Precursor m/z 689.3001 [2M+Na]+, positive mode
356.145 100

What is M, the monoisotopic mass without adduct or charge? 333.1552
Top-ranked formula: C16H22F3NO3
Which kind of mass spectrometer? Bruker timsTOF Pro 2
Energy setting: stepped 20/40/60 eV
CCS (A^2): 262.4
